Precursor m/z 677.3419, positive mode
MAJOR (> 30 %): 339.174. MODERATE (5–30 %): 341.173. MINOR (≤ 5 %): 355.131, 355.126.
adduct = [2M+H]+
neutral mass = 338.1664
formula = C17H26N2O3S
rdbe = 6
smiles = Cc1nc(CC(C)C)c(C(=O)N2CCC(CCC(=O)O)CC2)s1
instrument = Bruker timsTOF Pro 2
collision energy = 20/40/60 eV combined
ccs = 254.2
